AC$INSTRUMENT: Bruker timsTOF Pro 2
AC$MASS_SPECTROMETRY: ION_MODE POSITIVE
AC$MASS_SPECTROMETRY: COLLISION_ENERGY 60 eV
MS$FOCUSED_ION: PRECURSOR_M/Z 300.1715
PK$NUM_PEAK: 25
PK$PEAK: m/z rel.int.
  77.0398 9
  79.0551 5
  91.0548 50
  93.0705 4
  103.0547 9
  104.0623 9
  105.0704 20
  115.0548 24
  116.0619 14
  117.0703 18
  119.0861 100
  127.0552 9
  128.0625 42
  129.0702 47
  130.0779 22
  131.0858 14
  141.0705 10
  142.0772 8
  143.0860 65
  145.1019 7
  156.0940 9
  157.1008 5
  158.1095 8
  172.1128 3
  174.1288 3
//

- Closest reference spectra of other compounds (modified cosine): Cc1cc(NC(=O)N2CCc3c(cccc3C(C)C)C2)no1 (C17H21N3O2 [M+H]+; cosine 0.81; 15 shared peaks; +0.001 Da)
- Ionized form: [M+H]+
- What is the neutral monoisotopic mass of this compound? 299.1634
- Elemental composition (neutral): C17H21N3O2
- Are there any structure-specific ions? 91.0548 = benzyl/tropylium
- Inferred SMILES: c1(C(=O)N2CCC(c3cc(C)cc(C)c3)CC2)noc(C)n1
